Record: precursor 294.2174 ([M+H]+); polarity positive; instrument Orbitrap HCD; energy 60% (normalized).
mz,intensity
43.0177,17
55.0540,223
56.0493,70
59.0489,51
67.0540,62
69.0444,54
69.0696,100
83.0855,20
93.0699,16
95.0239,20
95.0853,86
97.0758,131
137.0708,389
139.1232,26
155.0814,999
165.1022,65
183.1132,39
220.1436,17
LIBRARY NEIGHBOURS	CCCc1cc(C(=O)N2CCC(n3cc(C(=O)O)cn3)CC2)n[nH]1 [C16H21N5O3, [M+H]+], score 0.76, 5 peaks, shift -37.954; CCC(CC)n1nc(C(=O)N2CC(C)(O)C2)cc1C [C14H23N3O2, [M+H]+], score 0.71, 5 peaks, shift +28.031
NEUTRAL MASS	293.2103
CANDIDATE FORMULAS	C16H27N3O2 (-0.7 ppm), C11H28ClN7 (+2.2 ppm), C9H27N9S (-3.0 ppm), C9H24FN9O (+4.6 ppm), C13H28FN3O3 (-4.6 ppm)
FORMULA	C16H27N3O2
SMILES	CCn1nc(C(C)C)cc1C(=O)NC1CCOC(C)(C)C1
